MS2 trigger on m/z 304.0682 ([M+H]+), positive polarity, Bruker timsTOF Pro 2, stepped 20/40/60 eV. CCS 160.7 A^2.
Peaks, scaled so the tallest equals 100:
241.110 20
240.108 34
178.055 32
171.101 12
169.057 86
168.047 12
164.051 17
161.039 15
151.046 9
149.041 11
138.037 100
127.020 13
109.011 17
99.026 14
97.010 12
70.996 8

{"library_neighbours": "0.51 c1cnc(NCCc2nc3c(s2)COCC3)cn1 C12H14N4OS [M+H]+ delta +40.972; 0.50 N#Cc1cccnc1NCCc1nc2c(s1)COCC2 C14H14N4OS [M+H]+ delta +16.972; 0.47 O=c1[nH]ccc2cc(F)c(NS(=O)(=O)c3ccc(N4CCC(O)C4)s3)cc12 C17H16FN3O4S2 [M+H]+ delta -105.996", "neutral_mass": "303.0599", "candidate_formulas": "C15H8F3N3O (-3.4 ppm), C12H17NO4S2 (+3.4 ppm), C9H16ClF2N3O2S (-3.5 ppm), C17H12ClF2N (-5.6 ppm); 52 CHNOPSFCl formulas within 10 ppm", "formula": "C12H17NO4S2", "fragments": "178.055 C6H12NO3S+, 169.057 C8H11NOS+, 138.037 C7H8NS+, 109.011 C6H5S+, 99.026 C5H7S+", "smiles": "O=S(=O)(C1CCOC1)N1CCOC(c2cccs2)C1", "name": "4-(oxolane-3-sulfonyl)-2-(thiophen-2-yl)morpholine"}
